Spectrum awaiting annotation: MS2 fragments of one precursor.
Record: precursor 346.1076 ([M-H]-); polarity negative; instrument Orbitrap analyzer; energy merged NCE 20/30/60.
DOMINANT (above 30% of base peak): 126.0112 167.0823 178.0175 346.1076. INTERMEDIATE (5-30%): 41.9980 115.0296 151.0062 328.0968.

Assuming [M-H]-, subtracting the adduct gives 346.1076 + 1.0073 = 347.1149 Da for the neutral.
38 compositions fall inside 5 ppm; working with C16H18ClN5O2 (-0.1 ppm; RDBE 10).
Fragment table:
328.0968 C16H15ClN5O-, loss of water (H2O)
178.0175 C8H5ClN3-, loss of C8H12N2O2
167.0823 C8H11N2O2-, loss of C8H6ClN3
41.9980 CNO-, loss of C15H17ClN4O; cyanate
Putative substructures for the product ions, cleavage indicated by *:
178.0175 *c1cnn(-c2ccc(Cl)cc2)n1
167.0823 *C(=O)NC1(C(N)=O)CCCCC1
So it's NC(=O)C1(NC(=O)c2cnn(-c3ccc(Cl)cc3)n2)CCCCC1, which fits C16H18ClN5O2.
